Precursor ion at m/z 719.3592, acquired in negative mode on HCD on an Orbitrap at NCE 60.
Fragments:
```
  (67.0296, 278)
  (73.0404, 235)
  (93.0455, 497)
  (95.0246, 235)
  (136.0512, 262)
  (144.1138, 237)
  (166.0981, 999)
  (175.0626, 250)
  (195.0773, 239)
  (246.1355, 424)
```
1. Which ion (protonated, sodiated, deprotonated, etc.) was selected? [M-H]-
2. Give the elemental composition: C30H48N12O9
3. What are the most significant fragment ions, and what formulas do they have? 246.1355 C12H16N5O-; 166.0981 C8H12N3O-; 93.0455 C5H5N2-
4. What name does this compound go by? HSDVHK-NH2
5. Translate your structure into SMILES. CC(C)C(NC(=O)C(CC(=O)O)NC(=O)C(CO)NC(=O)C(N)Cc1cnc[nH]1)C(=O)NC(Cc1cnc[nH]1)C(=O)NC(CCCCN)C(N)=O
